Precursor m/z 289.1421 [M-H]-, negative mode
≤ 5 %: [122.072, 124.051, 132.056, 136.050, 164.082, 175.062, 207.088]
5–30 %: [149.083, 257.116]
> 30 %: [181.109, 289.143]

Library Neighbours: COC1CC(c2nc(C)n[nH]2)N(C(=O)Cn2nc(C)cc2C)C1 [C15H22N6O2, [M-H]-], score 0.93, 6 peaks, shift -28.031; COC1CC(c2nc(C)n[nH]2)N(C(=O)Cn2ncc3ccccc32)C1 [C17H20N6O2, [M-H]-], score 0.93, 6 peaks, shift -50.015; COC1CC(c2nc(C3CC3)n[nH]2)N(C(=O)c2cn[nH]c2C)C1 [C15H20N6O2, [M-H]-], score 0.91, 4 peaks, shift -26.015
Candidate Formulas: C13H18N6O2 (+0.9 ppm), C13H26N2OS2 (+2.5 ppm), C8H19ClN10 (+3.8 ppm); 22 CHNOPSFCl formulas within 10 ppm
Formula: C13H18N6O2
Fragments: 257.116 C12H13N6O-; 181.109 C8H13N4O-; 149.083 C7H9N4-; 124.051 C5H6N3O-; 122.072 C6H8N3-
Groups: amide; methoxy; pyrrolidine; pyrazole
Smiles: COC1CC(c2nc(C)n[nH]2)N(C(=O)c2cn[nH]c2C)C1
Name: 5-[(2S,4R)-4-methoxy-1-(5-methyl-1H-pyrazole-4-carbonyl)pyrrolidin-2-yl]-3-methyl-1H-1,2,4-triazole
Instrument: Bruker timsTOF Pro 2
Collision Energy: 20 eV
Ccs: 171.3
